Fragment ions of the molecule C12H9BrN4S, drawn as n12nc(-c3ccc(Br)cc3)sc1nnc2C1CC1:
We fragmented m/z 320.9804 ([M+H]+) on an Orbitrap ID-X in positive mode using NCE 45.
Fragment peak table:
1) 68.0494 19%
2) 194.9552 100%
3) 195.9630 14%
4) 198.9211 26%
5) 227.0390 4% "C11H7N4S+"
6) 241.0542 4% "C12H9N4S+"
7) 242.0621 6% "C12H10N4S+"
8) 320.9804 12% "C12H10BrN4S+"
